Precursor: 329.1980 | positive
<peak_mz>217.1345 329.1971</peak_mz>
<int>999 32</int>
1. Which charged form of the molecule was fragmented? [M+H]+
2. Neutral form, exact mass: 328.1899
3. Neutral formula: C18H24N4O2
4. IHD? 9
5. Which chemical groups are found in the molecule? lactam, aniline nitrogen, benzene ring
6. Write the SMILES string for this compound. CC(C)c1noc(C(C)Nc2cccc(N3CCCCC3=O)c2)n1
7. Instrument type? Bruker timsTOF Pro 2
8. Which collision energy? 20 eV
9. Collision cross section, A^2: 174.2
